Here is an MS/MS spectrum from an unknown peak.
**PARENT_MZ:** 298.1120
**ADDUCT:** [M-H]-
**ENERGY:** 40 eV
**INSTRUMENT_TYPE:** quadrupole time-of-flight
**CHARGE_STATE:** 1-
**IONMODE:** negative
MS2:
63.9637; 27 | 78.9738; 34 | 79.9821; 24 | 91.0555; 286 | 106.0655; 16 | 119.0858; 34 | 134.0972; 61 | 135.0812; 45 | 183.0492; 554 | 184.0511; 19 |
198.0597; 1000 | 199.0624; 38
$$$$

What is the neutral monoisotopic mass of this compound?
299.1191
Fragment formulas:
198.0597 C9H12NO2S-; 183.0492 C9H11O2S-; 119.0858 C9H11-; 91.0555 C7H7-; 78.9738 HNO2S-
Neutral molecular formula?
C14H21NO4S
Unsaturation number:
5
SMILES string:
CCCc1ccccc1S(=O)(=O)NC(C(=O)O)C(C)C
Name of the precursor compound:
(2R)-3-methyl-2-(2-propylbenzenesulfonamido)butanoic acid
